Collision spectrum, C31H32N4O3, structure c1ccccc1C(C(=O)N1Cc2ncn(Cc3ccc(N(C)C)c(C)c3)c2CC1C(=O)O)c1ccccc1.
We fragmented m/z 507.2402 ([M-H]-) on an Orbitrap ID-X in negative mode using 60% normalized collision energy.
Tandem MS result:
0-5%: [269.1761 / 165.0704 / 122.0719 / 117.0342 / 93.0454]
5-30%: [313.1657 / 120.0563]
30-100%: [196.0873 / 167.0861 / 72.0087]
